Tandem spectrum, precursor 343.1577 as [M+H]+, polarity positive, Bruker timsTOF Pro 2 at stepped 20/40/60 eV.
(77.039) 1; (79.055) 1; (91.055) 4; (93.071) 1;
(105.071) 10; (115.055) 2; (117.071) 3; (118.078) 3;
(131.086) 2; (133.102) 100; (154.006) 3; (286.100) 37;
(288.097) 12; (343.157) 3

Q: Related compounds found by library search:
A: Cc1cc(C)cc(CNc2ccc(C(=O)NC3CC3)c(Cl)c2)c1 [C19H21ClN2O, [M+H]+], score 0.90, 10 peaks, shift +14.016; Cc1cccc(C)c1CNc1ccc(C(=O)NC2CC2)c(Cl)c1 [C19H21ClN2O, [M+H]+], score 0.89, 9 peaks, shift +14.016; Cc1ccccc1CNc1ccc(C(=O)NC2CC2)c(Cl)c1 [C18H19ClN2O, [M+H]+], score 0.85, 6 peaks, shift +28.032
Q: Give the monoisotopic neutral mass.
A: 342.1499
Q: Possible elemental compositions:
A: C20H23ClN2O (+1.6 ppm), C12H27ClN4O3S (+3.5 ppm), C10H20F6N4O2 (+4.0 ppm); 54 CHNOPSFCl formulas within 10 ppm
Q: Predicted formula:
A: C20H23ClN2O
Q: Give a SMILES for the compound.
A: c1(CNc2ccc(C(=O)NC3CC3)c(Cl)c2)c(C)cc(C)cc1C
